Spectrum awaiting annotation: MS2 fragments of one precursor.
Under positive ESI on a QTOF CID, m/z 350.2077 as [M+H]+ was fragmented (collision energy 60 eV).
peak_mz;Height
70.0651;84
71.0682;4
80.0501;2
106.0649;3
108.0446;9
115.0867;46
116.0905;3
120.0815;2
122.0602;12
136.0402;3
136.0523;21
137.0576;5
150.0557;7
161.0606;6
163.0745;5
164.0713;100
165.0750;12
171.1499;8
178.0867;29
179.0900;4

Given [M+H]+, one obtains M = 350.2077 - 1.0073 = 349.2004 Da.
Against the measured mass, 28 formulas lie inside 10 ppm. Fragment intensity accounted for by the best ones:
C18H27N3O4 +0.8 ppm, 97%
C12H28N7O3P +3.7 ppm, 57%
C9H26F3N9S +5.8 ppm, 73%
C18H28ClN5 -8.3 ppm, 79%
C14H23N9O2 +8.5 ppm, 94%
Formula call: C18H27N3O4 | +0.8 ppm | RDBE 7
Interpretation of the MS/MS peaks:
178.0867 C10H12NO2+, loss of C8H16N2O2
171.1499 C9H19N2O+, loss of C9H9NO3
164.0713 C9H10NO2+, loss of C9H18N2O2
150.0557 C8H8NO2+, loss of C10H20N2O2
136.0523 C6H6N3O+, loss of C12H22O3
122.0602 C7H8NO+, loss of C11H20N2O3
115.0867 C5H11N2O+, loss of C13H17NO3
108.0446 C6H6NO+, loss of C12H22N2O3
70.0651 C4H8N+, loss of C14H20N2O4
Spectrum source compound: CC(C(=O)Nc1ccc2c(c1)OCCO2)N(C)CC(=O)NC(C)(C)C, C18H27N3O4.
